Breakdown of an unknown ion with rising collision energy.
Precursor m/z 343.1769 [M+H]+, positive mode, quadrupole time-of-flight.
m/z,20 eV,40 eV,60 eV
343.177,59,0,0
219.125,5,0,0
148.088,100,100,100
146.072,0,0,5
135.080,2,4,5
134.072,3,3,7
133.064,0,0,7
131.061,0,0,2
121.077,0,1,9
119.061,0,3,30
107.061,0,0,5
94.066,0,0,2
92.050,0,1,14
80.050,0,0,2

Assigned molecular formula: C18H22N4O3
Annotation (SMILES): c1ncnc2c1CCN(CC(=O)NCCOc1ccccc1OC)C2
